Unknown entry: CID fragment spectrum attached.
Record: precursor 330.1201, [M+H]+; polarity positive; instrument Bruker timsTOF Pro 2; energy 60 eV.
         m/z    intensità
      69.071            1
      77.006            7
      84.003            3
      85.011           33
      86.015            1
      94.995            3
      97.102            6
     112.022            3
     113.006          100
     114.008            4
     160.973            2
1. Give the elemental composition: C15H23NO3S2
2. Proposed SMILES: CCS(=O)(=O)c1ccc(CNC(=O)CC2CCCCC2)s1
